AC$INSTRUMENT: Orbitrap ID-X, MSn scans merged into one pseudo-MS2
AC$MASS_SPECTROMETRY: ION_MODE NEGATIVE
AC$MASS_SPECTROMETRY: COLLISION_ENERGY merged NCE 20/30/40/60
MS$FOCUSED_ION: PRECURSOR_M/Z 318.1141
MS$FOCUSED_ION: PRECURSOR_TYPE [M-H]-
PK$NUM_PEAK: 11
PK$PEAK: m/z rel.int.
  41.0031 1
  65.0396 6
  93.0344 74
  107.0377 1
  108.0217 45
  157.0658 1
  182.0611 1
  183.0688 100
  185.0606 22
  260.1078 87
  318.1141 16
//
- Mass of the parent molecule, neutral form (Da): 319.1208
- Formula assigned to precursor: C20H16NO3-
- What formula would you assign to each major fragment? 183.0688 C12H9NO-, 93.0344 C6H5O-, 65.0396 C5H5-
- Interpret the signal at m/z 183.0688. C12H9NO-
- What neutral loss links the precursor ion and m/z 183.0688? C8H7O2
- Which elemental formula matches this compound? C20H17NO3
- Rings/DBs: 13
- Functional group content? amide; benzene ring
- Connectivity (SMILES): O=C(COc1ccccc1)Nc1ccc(Oc2ccccc2)cc1
- Name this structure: 2-phenoxy-N-(4-phenoxyphenyl)acetamide
